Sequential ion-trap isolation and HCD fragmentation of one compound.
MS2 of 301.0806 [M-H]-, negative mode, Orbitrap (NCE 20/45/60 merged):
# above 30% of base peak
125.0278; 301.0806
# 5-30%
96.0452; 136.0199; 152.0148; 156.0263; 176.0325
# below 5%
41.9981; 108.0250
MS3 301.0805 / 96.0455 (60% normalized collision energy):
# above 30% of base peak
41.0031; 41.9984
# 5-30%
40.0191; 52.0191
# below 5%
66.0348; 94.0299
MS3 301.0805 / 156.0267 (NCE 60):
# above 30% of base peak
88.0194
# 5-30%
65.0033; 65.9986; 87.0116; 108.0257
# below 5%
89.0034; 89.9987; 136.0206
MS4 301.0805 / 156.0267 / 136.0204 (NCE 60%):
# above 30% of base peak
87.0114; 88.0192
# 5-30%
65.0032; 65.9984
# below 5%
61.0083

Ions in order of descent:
C13H12F3N2O3-, minus C8H6F3NO2 gives C5H6NO-
C13H12F3N2O3-, minus C6H8FNO2 gives C7H4F2NO-, minus FH gives C7H3FNO-
Q: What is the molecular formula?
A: C13H13F3N2O3
Q: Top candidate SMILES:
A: O=C1CCCC(C(=O)Nc2ccc(OC(F)F)c(F)c2)N1
